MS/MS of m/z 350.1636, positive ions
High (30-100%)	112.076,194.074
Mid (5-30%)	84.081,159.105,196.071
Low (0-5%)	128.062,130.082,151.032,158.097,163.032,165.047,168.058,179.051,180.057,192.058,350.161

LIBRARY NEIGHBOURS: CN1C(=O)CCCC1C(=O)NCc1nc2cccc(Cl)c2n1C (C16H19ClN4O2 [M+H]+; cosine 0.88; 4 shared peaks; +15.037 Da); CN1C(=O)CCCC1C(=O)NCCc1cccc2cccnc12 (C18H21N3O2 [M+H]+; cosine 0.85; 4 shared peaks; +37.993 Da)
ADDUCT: [M+H]+
CANDIDATE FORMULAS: C18H24ClN3O2 (+1.8 ppm), C17H24N3O3P (+2.3 ppm), C10H22F3N5O5 (-2.8 ppm), C16H29ClNO3P (-3.0 ppm); 54 CHNOPSFCl formulas within 10 ppm
FORMULA: C18H24ClN3O2
NAME: rac-N-[(2R,3S)-2-(4-chlorophenyl)-1-methylpyrrolidin-3-yl]-1-methyl-6-oxopiperidine-2-carboxamide
SMILES: N1(C)CCC(NC(=O)C2CCCC(=O)N2C)C1c1ccc(Cl)cc1
INSTRUMENT: Bruker timsTOF Pro 2
COLLISION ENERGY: 40 eV
CCS: 188.2
